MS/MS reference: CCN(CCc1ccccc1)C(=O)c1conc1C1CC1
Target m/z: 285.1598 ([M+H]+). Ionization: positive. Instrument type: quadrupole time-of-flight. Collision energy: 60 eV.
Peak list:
68.0136 : 68, 77.0391 : 100, 79.0548 : 60, 80.0497 : 5, 103.0547 : 62, 105.0701 : 71, 108.0446 : 11, 130.0660 : 2
